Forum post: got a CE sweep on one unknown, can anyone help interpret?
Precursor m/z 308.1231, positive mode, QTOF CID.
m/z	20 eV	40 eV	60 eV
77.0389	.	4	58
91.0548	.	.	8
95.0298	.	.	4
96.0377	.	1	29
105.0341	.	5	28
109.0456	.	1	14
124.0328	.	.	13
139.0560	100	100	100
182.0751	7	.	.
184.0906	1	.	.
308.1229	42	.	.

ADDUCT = [M+H]+
FRAGMENTS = 139.0560 C8H8FO+; 109.0456 C7H6F+; 105.0341 C7H5O+; 96.0377 C6H5F+; 77.0389 C6H5+
FORMULA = C15H18FN3OS
SMILES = COc1ccc(CSc2nnc3n2CCCCC3)cc1F
NAME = 3-{[(3-fluoro-4-methoxyphenyl)methyl]sulfanyl}-5H,6H,7H,8H,9H-[1,2,4]triazolo[4,3-a]azepine
